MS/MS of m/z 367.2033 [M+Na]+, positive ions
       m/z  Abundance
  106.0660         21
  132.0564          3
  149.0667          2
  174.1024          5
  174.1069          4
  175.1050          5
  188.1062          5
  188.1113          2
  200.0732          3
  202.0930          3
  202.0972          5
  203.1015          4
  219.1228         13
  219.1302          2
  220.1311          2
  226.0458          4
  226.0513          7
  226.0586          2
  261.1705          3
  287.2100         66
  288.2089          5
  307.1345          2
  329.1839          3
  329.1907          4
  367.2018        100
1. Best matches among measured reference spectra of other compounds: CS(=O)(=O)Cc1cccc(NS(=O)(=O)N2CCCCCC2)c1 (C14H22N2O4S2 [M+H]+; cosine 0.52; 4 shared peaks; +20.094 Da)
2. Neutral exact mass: 344.2134
3. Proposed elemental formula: C17H32N2O3S
4. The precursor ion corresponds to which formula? C17H32N2NaO3S+
5. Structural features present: sulfone; urea
6. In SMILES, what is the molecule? CS(=O)(=O)C1CCC(NC(=O)NCC2CCCCC2CC)CC1
7. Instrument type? Bruker timsTOF Pro 2
8. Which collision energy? 40 eV
9. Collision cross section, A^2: 195.6
